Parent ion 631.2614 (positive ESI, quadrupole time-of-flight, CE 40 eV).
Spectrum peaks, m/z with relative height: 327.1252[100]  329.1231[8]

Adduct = [2M+Na]+
Formula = C15H20N4OS
Fragments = 327.1252 C15H20N4NaOS+
